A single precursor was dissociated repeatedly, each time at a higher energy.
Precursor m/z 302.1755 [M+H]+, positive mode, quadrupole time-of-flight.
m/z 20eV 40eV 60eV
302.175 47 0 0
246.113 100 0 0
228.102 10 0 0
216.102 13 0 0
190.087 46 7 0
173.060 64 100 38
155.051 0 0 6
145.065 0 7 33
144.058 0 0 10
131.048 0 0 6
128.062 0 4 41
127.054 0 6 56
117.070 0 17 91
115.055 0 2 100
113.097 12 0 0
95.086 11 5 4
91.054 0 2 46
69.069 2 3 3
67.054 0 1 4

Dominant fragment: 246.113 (C14H16NO3+) at low energy, 115.055 (C9H7+) at high energy.
{"fragments": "246.113 C14H16NO3+; 216.102 C13H14NO2+; 190.087 C11H12NO2+; 173.060 C11H9O2+; 145.065 C10H9O+; 144.058 C10H8O+; 128.062 C10H8+; 127.054 C10H7+", "formula": "C18H23NO3", "smiles": "O1CCC(NC(=O)c2oc3ccccc3c2CC)CC1(C)C", "name": "N-(2,2-dimethyloxan-4-yl)-3-ethyl-1-benzofuran-2-carboxamide"}
